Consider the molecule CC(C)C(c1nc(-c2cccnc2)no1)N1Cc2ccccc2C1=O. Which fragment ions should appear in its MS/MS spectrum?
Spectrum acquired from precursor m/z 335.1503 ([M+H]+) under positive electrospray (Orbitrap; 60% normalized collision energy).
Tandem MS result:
```text
55.0540: 15
91.0539: 3
105.0444: 100
116.0492: 6
118.0411: 3
121.0394: 3
132.0442: 7
134.0598: 66
146.0598: 25
159.0426: 3
186.0914: 13
188.1071: 13
```
